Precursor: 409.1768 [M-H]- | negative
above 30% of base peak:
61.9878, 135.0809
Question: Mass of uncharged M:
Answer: 410.1842
Question: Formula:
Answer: C23H26N2O5
Question: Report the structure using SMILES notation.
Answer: CC(C)c1ccc(OCC(=O)NCC2CC(=O)N(c3ccc4c(c3)OCO4)C2)cc1
Question: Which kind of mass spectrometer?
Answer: Orbitrap ID-X
Question: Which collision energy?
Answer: NCE 45%
